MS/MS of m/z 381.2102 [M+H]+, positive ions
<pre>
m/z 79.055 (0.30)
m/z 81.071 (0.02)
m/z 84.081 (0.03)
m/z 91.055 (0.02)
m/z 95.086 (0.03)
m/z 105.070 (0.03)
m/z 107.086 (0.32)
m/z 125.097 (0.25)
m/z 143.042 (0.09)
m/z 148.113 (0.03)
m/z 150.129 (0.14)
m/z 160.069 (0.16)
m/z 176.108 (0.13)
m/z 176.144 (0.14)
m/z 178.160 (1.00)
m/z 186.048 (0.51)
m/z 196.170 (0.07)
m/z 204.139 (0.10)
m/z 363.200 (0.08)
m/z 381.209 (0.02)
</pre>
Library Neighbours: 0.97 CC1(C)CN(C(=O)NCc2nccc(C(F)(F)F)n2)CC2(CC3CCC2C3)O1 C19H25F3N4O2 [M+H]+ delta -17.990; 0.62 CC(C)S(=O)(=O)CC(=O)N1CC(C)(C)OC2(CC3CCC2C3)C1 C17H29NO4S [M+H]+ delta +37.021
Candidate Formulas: C14H29F5N4S (-1.0 ppm), C19H26F2N4O2 (+1.4 ppm), C21H29FO5 (+7.9 ppm); 57 CHNOPSFCl formulas within 10 ppm
Formula: C19H26F2N4O2
Precursor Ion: C19H27F2N4O2+
Fragments: 186.048 C7H6F2N3O+, 160.069 C6H8F2N3+, 125.097 C8H13O+
Smiles: CC1(C)CN(C(=O)NCc2nccc(C(F)F)n2)CC2(CC3CCC2C3)O1
Instrument: Bruker timsTOF Pro 2
Collision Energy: 40 eV
Ccs: 192.0
